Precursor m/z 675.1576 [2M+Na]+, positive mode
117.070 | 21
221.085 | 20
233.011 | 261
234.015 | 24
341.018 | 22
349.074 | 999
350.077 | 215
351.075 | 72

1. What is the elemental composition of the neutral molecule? C16H14N4O2S
2. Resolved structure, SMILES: O=C(Cc1csc(-c2nnc[nH]2)n1)OCC=Cc1ccccc1
3. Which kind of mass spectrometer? Bruker timsTOF Pro 2
4. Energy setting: 40 eV
5. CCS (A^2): 240.7
